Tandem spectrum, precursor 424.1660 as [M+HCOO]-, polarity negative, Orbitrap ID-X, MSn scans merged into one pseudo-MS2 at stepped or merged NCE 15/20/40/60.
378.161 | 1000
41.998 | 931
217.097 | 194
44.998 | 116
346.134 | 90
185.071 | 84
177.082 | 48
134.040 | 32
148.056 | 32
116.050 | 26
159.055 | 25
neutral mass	379.1696
formula	C22H22FN3O2
precursor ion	C23H23FN3O4-
fragments	378.161 C22H21FN3O2-, 346.134 C21H17FN3O-, 217.097 C12H13N2O2-, 185.071 C11H9N2O-, 177.082 C10H10FN2-, 148.056 C9H7FN-, 134.040 C8H5FN-, 41.998 CNO-
class	Organoheterocyclic compounds > Indoles and derivatives > Indolecarboxylic acids and derivatives
smiles	COCCn1cc(C(=O)NCCc2c[nH]c3ccc(F)cc23)c2ccccc21
name	N-[2-(5-fluoro-1H-indol-3-yl)ethyl]-1-(2-methoxyethyl)-1H-indole-3-carboxamide
